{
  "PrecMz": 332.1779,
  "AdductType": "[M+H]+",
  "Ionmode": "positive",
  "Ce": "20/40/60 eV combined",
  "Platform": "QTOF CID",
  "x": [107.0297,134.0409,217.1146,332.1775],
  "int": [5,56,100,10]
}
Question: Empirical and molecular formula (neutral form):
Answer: C18H22FN3O2
Question: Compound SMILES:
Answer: N#Cc1cccc(CN2CCCCC2C(=O)N2CCOCC2)c1F
